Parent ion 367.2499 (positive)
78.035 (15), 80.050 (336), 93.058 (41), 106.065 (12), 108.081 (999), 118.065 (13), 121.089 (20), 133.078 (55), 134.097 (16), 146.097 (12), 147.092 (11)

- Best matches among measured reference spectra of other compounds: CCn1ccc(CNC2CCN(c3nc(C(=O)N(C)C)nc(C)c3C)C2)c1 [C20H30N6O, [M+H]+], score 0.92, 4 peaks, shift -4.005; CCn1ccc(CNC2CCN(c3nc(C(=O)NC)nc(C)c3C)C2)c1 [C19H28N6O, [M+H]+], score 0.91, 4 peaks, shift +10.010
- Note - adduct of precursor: [M+H]+
- Assigned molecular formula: C22H30N4O
- How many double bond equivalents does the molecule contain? 10
- Putative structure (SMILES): CCn1ccc(CN(C)C(=O)C2C3CCC2(c2ccnn2C2CCC2)C3)c1
- Instrument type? Bruker timsTOF Pro 2
- CE: 60 eV
- CCS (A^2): 193.5
